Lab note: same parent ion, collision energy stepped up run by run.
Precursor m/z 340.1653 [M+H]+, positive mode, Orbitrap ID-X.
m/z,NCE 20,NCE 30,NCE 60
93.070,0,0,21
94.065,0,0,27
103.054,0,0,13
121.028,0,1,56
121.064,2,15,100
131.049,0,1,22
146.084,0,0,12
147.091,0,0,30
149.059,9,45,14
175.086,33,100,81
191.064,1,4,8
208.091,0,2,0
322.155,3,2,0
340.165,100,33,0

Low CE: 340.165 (C19H22N3O3+) most intense. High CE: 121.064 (C8H9O+) most intense.
fragments: 175.086 C10H11N2O+, 149.059 C9H9O2+, 147.091 C9H11N2+, 146.084 C9H10N2+, 131.049 C9H7O+, 121.064 C8H9O+, 121.028 C7H5O2+, 103.054 C8H7+
formula: C19H21N3O3
smiles: CCOc1ccccc1C(=O)NCCc1nc(-c2ccco2)cn1C
